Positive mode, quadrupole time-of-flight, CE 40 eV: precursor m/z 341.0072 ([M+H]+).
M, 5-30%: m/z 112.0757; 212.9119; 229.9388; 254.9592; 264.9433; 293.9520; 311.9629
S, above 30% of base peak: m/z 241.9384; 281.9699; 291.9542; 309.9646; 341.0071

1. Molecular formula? C12H13BrN4OS
2. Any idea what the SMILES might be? CNC(=O)C1CCN(c2ncnc3cc(Br)sc23)C1
3. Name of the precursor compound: 1-{6-bromothieno[3,2-d]pyrimidin-4-yl}-N-methylpyrrolidine-3-carboxamide
